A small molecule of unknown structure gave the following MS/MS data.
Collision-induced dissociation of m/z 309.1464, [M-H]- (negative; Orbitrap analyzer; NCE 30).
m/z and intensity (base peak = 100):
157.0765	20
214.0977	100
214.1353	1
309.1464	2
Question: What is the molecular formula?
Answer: C16H18N6O
Question: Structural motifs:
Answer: amide, benzene ring, pyrazole
Question: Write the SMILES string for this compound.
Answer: Cc1ccc(-c2cc(C(=O)N(C)Cc3n[nH]c(C)n3)[nH]n2)cc1
